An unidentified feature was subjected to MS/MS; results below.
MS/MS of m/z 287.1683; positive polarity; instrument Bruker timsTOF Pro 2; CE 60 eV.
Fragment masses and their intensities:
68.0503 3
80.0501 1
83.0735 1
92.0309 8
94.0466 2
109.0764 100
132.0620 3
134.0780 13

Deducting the [M+H]+ adduct from the precursor gives 287.1683 - 1.0073 = 286.1610 Da.
Searched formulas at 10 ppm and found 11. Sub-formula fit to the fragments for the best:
C15H24ClFN2 -0.6 ppm, 80%
C13H20F2N4O +1.8 ppm, 100%
C16H19FN4 +5.8 ppm, 80%
C13H23FN4S -6.0 ppm, 80%
Discriminating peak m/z 134.0780: C13H20F2N4O explains as C6H10F2N+; C16H19FN4 has no candidate.
Most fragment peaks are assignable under C13H20F2N4O, so it is kept (+1.8 ppm, RDBE 5).
Top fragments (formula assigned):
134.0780 C6H10F2N+, loss of C7H11N3O
109.0764 C6H9N2+, loss of C7H12F2N2O
92.0309 C3H4F2N+, loss of C10H17N3O
68.0503 C4H6N+, loss of C9H15F2N3O
Assigned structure n1[nH]c(C)c(CC(=O)NC2CCN(CC(F)F)C2)c1C; molecular formula C13H20F2N4O.
